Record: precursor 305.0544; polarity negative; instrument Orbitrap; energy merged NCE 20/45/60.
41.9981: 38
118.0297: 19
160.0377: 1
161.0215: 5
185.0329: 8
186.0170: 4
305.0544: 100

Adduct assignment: [M-H]-. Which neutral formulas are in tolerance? C10H15N2O7P (0.0 ppm), C15H9F3N2O2 (+0.2 ppm), C8H17F2N2O4PS (+0.7 ppm), C8H9F3N8S (-2.0 ppm), C13H20ClO2PS (+2.2 ppm); 39 CHNOPSFCl formulas within 5 ppm. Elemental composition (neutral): C15H9F3N2O2. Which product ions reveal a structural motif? 41.9981 = cyanate. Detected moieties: benzene ring, pyrimidine, trifluoromethyl. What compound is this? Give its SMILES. O=c1[nH]c2ccccc2c(=O)n1-c1cccc(C(F)(F)F)c1.
